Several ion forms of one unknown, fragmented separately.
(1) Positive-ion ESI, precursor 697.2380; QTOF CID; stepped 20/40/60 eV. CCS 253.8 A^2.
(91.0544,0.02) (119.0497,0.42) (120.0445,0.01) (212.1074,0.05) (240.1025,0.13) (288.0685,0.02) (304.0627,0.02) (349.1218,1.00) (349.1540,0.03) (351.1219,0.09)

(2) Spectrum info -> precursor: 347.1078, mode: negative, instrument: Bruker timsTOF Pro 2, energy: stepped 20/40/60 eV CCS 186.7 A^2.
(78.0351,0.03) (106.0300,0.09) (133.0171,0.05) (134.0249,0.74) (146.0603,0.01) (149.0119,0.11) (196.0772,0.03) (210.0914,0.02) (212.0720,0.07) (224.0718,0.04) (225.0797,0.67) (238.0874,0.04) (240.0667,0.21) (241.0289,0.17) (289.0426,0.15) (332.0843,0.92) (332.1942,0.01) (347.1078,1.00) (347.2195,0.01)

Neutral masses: 348.1154 from 697.2380 as [2M+H]+, 348.1151 from 347.1078 as [M-H]-.
Chemical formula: C17H20N2O4S. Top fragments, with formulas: from the [M-H]- precursor, 332.0843 C16H16N2O4S-, 241.0289 C9H9N2O4S-, 238.0874 C15H12NO2-, 225.0797 C14H11NO2-, 224.0718 C14H10NO2-. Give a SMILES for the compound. C(=O)(Nc1ccc(OC)c(S(=O)(=O)N(C)C)c1)c1cccc(C)c1.
